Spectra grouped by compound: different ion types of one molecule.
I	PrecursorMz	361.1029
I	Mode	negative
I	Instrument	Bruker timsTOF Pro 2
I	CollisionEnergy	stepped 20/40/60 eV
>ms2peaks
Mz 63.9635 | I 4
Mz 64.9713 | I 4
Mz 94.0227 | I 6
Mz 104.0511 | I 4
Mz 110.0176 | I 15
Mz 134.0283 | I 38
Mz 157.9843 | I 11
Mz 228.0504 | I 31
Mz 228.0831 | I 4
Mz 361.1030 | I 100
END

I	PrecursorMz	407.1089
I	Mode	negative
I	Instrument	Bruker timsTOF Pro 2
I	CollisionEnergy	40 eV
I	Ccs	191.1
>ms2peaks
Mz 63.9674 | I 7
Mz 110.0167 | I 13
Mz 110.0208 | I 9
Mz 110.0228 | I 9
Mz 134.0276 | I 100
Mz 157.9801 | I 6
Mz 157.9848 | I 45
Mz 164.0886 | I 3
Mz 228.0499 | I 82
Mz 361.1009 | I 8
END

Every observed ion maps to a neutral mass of 362.1102 from 361.1029 as [M-H]-; 362.1107 from 407.1089 as [M+HCOO]-.
Formula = C18H19FN2O3S
Fragments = from the [M-H]- precursor, 228.0504 C10H11FNO2S-, 157.9843 C6H3FO2S-, 134.0283 C4H8NO2S-, 104.0511 C7H6N-, 94.0227 C6H3F-
Name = N-benzyl-4-fluoro-3-(pyrrolidine-1-sulfonyl)benzamide
Smiles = O=C(NCc1ccccc1)c1ccc(F)c(S(=O)(=O)N2CCCC2)c1
